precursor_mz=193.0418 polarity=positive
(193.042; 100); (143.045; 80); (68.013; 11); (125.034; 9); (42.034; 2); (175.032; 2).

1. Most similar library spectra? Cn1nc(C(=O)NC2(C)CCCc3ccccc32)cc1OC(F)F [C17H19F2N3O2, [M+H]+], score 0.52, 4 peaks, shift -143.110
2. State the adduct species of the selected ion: [M+H]+
3. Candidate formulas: C6H6F2N2O3 (-0.7 ppm), C11H9ClO (+1.7 ppm), C10H9O2P (+2.6 ppm), C7H10FO3P (-3.3 ppm); 5 CHNOPSFCl formulas within 5 ppm
4. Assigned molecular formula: C6H6F2N2O3
5. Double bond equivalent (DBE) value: 4
6. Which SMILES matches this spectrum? Cn1nc(C(=O)O)cc1OC(F)F
7. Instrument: Orbitrap ID-X
8. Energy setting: NCE 20/45/60 merged
